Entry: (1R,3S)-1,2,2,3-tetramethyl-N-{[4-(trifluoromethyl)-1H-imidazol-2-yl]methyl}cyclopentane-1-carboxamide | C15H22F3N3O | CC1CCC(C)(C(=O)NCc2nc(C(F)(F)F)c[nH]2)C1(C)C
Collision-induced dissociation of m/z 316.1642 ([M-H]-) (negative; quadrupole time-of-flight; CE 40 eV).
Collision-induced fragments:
316.1640 192, 168.1392 1000, 165.0276 87, 135.0171 137
